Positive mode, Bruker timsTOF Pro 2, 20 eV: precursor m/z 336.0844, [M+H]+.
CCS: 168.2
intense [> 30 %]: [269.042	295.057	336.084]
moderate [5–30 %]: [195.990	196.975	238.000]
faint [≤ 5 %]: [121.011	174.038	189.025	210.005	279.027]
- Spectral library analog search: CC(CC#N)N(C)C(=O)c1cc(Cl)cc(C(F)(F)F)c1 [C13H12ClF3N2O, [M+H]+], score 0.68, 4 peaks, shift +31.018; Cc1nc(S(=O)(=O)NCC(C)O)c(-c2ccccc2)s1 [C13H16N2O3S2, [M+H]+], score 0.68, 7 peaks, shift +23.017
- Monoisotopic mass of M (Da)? 335.0762
- Suggest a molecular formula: C15H17N3O2S2
- Label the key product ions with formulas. 295.057 C13H15N2O2S2+; 269.042 C11H13N2O2S2+; 238.000 C10H8NO2S2+
- Resolved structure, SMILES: Cc1nc(S(=O)(=O)N(C)C(C)CC#N)c(-c2ccccc2)s1
